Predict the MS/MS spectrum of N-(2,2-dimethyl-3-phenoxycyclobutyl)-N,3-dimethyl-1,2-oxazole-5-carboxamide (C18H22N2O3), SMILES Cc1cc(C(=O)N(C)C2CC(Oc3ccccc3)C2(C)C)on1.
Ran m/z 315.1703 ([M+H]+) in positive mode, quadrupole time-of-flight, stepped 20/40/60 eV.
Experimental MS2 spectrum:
79.054 = 49
81.070 = 97
82.029 = 50
110.024 = 34
133.065 = 50
141.067 = 28
175.112 = 46
221.129 = 100
Collision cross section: 176.1
